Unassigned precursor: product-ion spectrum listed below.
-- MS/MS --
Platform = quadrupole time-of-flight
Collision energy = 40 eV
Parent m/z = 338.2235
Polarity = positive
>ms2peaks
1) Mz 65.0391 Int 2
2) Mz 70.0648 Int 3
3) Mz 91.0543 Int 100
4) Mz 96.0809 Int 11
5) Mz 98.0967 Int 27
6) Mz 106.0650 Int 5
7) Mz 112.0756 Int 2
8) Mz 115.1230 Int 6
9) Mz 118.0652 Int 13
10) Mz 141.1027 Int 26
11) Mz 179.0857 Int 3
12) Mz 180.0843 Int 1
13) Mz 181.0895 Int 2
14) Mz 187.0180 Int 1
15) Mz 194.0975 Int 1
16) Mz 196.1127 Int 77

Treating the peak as [M+H]+ leaves a neutral of 338.2235 - 1.0073 = 337.2162 Da.
Candidates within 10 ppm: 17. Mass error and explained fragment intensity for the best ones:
C18H28FN3O2 -1.0 ppm, 70%
C21H27N3O +2.4 ppm, 99%
C19H32NO2P -2.5 ppm, 58%
C14H24FN9 +7.0 ppm, 60%
C18H31N3OS -7.6 ppm, 70%
Formula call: C21H27N3O | +2.4 ppm | RDBE 10
Assign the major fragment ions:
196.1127 C14H14N+, loss of C7H14N2O
141.1027 C7H13N2O+, loss of C14H15N
118.0652 C8H8N+, loss of C13H20N2O
98.0967 C6H12N+, loss of C15H16N2O
91.0543 C7H7+, loss of C14H21N3O; benzyl/tropylium
Fragment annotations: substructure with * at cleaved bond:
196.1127 *CN(Cc1ccccc1)c1ccccc1
141.1027 *C(=O)NC1CCN(C)CC1
98.0967 *C1CCN(C)CC1
91.0543 *Cc1ccccc1
Note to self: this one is CN1CCC(NC(=O)CN(Cc2ccccc2)c2ccccc2)CC1, C21H27N3O.
